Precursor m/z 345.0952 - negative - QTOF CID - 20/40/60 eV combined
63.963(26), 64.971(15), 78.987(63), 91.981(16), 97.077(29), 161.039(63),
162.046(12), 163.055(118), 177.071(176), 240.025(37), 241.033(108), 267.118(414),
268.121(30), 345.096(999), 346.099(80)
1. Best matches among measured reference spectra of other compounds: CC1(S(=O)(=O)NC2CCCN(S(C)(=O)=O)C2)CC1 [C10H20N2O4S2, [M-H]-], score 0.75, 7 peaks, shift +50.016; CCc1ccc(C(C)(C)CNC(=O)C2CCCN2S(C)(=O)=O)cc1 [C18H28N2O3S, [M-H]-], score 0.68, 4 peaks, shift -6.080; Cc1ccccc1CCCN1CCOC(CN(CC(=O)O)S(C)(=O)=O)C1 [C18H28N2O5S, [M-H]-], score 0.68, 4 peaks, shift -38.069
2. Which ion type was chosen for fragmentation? [M-H]-
3. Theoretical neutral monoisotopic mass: 346.1021
4. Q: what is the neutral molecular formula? C14H22N2O4S2
5. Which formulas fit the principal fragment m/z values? 267.118 C13H19N2O2S-; 177.071 C6H13N2O2S-; 163.055 C5H11N2O2S-; 161.039 C5H9N2O2S-; 78.987 CH3O2S-
6. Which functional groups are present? sulfonamide, benzene ring, piperidine
7. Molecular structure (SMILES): C1CC(NS(=O)(=O)Cc2ccccc2C)CN(S(C)(=O)=O)C1
